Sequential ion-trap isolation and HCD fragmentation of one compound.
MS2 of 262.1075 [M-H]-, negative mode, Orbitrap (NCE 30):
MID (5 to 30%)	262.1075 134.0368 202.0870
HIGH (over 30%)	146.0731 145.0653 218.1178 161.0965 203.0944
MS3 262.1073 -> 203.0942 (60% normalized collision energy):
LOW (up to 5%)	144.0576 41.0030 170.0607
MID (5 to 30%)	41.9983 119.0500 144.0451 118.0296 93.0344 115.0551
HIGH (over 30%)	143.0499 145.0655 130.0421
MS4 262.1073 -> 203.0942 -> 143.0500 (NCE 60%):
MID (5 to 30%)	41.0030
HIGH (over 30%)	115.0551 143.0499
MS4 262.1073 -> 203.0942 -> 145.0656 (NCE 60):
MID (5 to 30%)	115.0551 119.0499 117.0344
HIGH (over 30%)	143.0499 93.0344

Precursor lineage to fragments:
C14H16NO4- -(C2H3O2)-> C12H13NO2- -(C2H6NO)-> C10H7O-
C14H16NO4- -(C2H3O2)-> C12H13NO2- -(C2H4NO)-> C10H9O-
Q: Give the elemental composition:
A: C14H17NO4
Q: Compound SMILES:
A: COc1ccc(C2C(C(=O)O)CCC(=O)N2C)cc1
Q: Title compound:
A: 2-(4-methoxyphenyl)-1-methyl-6-oxopiperidine-3-carboxylic acid
